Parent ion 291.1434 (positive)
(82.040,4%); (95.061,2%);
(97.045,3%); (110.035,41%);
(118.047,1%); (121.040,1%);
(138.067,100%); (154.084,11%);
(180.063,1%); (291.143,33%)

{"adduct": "[M+H]+", "candidate_formulas": "C12H17F3N4O (+2.3 ppm), C11H21F3O5 (+6.9 ppm), C9H21F3N4OS (-9.3 ppm); 20 CHNOPSFCl formulas within 10 ppm", "formula": "C12H17F3N4O", "fragments": "154.084 C6H11F3N+, 138.067 C6H8N3O+, 110.035 C4H4N3O+, 82.040 C3H4N3+", "smiles": "CCn1cc(NC(=O)N2CCC(C(F)(F)F)CC2)cn1", "instrument": "Bruker timsTOF Pro 2", "collision_energy": "20/40/60 eV combined", "ccs": "170.2"}
